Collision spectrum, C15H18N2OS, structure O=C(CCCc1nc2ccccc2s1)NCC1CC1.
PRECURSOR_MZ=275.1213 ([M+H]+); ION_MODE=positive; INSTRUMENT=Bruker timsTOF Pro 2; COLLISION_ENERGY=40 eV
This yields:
strong (>30%): 176.0539 [C10H10NS+]
medium (5-30%): 204.0486 [C11H10NOS+] 162.0380 [C9H8NS+] 148.0223 [C8H6NS+]
weak (<5%): 109.0114 150.0377 [C8H8NS+]
Ion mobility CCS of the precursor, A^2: 164.7
